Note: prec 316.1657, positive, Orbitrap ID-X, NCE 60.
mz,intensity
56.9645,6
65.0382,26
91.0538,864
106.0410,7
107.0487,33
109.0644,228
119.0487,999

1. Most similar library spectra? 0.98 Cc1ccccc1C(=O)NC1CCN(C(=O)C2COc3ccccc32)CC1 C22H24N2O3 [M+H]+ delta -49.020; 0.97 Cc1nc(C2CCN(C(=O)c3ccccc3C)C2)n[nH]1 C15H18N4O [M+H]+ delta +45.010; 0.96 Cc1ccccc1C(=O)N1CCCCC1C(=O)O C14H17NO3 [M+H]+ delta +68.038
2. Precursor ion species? [M+H]+
3. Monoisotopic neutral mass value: 315.1583
4. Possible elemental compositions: C17H21N3O3 (+0.4 ppm), C9H23ClFN7O2 (-0.5 ppm), C9H25N5O5S (+2.5 ppm), C11H22N7O2P (+3.7 ppm), C14H28ClF2NS (-4.7 ppm); 17 CHNOPSFCl formulas within 5 ppm
5. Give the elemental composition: C17H21N3O3
6. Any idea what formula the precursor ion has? C17H22N3O3+
7. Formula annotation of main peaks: 119.0487 C8H7O+; 109.0644 C7H9O+; 107.0487 C7H7O+; 91.0538 C7H7+
8. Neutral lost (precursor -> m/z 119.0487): C9H15N3O2
9. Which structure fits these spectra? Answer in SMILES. Cc1ccccc1C(=O)N1CCC2(CC1)C(=O)N(C)C(=O)N2C
10. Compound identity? 1,3-dimethyl-8-(2-methylbenzoyl)-1,3,8-triazaspiro[4.5]decane-2,4-dione
